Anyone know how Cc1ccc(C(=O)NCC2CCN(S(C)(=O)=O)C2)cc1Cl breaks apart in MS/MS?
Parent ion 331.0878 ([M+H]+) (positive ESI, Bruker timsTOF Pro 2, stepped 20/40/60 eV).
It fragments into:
89.0386 10
98.9998 5
125.0157 49
153.0107 100
162.0589 2
331.0880 21
Ion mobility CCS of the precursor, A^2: 173.6
